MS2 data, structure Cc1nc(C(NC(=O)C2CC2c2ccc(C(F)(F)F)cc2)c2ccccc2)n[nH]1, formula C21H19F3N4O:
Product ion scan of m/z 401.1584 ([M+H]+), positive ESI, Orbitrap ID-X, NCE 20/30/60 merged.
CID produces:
0-5%	145.065 [C10H9O+] / 193.046 [C11H7F2O+] / 106.065 [C7H8N+] / 189.114 [C10H13N4+] / 95.049 / 84.056 [C3H6N3+] / 103.054 [C8H7+] / 144.057
5-30%	213.053 [C11H8F3O+] / 401.158 [C21H20F3N4O+]
30-100%	172.087 [C10H10N3+] / 131.061
